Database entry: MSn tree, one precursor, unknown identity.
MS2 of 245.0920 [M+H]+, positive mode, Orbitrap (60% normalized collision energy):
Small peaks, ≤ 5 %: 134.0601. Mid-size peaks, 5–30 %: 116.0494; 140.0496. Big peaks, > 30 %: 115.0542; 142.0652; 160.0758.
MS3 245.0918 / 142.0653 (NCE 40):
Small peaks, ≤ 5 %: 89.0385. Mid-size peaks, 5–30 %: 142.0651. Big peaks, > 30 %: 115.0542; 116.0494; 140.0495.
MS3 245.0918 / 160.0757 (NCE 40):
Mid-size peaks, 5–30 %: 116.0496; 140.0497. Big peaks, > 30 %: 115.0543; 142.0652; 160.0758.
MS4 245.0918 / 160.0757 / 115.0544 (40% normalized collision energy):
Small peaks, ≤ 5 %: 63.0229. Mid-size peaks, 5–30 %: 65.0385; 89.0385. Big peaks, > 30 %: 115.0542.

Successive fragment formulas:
C13H13N2O3+, minus C3H5NO3 gives C10H8N+
Deduce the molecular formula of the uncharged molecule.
C13H12N2O3
Candidate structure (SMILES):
Cc1cc(C(=O)NCC(=O)O)nc2ccccc12
